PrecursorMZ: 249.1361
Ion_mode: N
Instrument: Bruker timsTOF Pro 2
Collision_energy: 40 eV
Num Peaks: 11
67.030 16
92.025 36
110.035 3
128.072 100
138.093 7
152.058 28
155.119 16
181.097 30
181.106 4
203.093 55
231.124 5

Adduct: [M-H]-
Neutral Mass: 250.1430
Formula: C12H18N4O2
Groups: amide, pyrazole
Smiles: C1CCC(NC(=O)c2cc[nH]n2)(C(=O)NCC)C1
